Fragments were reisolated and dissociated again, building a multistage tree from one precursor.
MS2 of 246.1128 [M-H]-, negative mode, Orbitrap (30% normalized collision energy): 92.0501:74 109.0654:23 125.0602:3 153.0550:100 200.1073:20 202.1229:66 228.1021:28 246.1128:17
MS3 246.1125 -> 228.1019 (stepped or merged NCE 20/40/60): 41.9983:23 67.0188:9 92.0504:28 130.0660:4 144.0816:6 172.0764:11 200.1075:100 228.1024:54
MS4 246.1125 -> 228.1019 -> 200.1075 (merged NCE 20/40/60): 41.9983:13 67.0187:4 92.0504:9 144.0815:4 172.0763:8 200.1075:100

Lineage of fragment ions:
C14H16NO3- -(H2O)-> C14H14NO2- -(CO)-> C13H14NO-
{"formula": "C14H17NO3", "smiles": "O=C(O)C1CCCCC1C(=O)Nc1ccccc1", "name": "2-(phenylcarbamoyl)cyclohexane-1-carboxylic Acid"}
